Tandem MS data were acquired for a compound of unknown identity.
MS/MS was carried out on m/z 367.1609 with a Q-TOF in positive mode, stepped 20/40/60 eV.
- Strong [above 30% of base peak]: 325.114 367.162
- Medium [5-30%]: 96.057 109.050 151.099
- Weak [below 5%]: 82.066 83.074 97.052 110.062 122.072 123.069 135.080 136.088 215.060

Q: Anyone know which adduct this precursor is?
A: [M+H]+
Q: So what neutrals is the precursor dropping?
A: C3H6 (propene) to 325.114
Q: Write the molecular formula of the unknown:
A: C17H23FN4O2S
Q: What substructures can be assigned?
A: sulfonamide; benzene ring; piperidine; aryl fluoride
Q: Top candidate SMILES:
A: Cc1c(F)cccc1S(=O)(=O)N1CCCC(c2nncn2C(C)C)C1
Q: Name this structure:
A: 1-(3-fluoro-2-methylbenzenesulfonyl)-3-[4-(propan-2-yl)-4H-1,2,4-triazol-3-yl]piperidine
